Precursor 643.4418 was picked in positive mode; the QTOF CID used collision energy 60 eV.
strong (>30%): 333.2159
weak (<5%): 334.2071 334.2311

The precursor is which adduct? [2M+Na]+. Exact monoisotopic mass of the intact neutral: 310.2256. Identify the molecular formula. C17H30N2O3. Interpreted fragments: 333.2159 C17H30N2NaO3+. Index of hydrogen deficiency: 4.
